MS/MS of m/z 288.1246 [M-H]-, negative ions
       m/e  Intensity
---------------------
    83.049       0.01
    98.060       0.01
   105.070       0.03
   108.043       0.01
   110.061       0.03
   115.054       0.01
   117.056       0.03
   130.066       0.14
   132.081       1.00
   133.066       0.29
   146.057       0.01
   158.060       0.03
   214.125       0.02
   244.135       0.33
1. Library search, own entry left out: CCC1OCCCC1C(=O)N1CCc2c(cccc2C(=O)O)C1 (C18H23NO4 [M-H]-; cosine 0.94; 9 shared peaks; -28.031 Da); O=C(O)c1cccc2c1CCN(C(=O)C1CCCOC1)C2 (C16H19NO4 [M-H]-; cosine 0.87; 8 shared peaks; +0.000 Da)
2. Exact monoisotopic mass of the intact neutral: 289.1314
3. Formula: C16H19NO4
4. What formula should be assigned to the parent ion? C16H18NO4-
5. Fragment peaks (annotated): 244.135 C15H18NO2-; 133.066 C9H9O-; 132.081 C9H10N-; 130.066 C9H8N-; 105.070 C8H9-
6. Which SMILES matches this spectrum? C1Cc2c(cccc2C(=O)O)CN1C(=O)C1CCOCC1
7. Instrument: Bruker timsTOF Pro 2
8. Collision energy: 40 eV
9. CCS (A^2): 188.2
